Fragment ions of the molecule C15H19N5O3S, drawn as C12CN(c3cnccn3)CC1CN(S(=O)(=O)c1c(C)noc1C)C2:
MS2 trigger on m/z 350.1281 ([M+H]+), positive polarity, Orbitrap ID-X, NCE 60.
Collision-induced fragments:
160.0867 | 100; 94.0648 | 71; 117.9954 | 56; 82.0648 | 48; 122.0710 | 47; 172.0868 | 42; 147.0789 | 39; 44.0493 | 39
